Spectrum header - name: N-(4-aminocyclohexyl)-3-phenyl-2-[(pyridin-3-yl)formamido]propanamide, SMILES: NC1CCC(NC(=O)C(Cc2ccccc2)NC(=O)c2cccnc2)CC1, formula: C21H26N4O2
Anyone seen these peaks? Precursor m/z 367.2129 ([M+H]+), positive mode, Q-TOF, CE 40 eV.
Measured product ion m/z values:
Large [> 30 %]:
106.0297	225.1032
Medium [5–30 %]:
78.0351	81.0711	98.0975	115.1241
Small [≤ 5 %]:
79.0556	120.0818
CCS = 194.6
